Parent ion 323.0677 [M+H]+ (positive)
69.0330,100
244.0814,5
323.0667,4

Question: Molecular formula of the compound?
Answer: C12H13F3N2O3S
Question: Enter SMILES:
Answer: CS(=O)(=O)Nc1ccc(C(F)(F)F)cc1NC(=O)C1CC1
Question: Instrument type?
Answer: Bruker timsTOF Pro 2
Question: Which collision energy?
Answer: 20 eV
Question: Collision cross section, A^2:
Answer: 166.6
